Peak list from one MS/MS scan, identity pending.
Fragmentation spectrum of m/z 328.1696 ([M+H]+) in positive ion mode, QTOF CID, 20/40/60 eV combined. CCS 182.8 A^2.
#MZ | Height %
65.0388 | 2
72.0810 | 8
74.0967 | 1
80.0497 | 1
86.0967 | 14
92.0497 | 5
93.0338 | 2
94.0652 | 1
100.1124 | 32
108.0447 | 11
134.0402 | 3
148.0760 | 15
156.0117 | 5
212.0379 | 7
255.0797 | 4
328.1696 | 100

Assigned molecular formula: C15H25N3O3S. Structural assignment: CCC(=O)Nc1ccc(S(=O)(=O)NCCN(CC)CC)cc1.
